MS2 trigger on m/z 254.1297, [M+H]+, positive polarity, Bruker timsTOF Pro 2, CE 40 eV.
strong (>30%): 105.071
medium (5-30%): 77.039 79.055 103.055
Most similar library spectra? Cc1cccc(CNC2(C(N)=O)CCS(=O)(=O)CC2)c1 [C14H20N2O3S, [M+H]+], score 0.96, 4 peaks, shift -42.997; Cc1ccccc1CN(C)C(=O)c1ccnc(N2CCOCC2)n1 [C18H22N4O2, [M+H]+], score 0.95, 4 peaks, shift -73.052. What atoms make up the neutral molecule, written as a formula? C15H15N3O. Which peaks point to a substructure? 77.039 = phenyl. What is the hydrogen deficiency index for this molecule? 10. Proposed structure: C=C(C)c1nc(C#N)c(NCc2ccc(C)cc2)o1. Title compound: 5-{[(4-methylphenyl)methyl]amino}-2-(prop-1-en-2-yl)-1,3-oxazole-4-carbonitrile.
